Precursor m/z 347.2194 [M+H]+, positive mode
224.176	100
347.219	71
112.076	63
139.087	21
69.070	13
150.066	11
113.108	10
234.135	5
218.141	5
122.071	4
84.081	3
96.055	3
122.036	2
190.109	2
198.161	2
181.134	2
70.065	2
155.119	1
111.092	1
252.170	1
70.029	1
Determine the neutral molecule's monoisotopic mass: 346.2117. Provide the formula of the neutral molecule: C17H26N6O2. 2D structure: CC(C(=O)Nc1ncccn1)N1CCN(C(=O)N2CCCCC2)CC1. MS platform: Bruker timsTOF Pro 2. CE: stepped 20/40/60 eV. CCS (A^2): 186.0.
